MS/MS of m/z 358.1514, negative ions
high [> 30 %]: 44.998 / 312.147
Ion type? [M+HCOO]-
What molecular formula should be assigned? C16H19N5O2
Annotated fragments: 312.147 C16H18N5O2-
Putative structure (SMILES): CN(C)c1ccnc(CNC(=O)CNC(=O)c2ccccc2)n1
Instrument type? Orbitrap ID-X
Which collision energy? 15% (normalized)
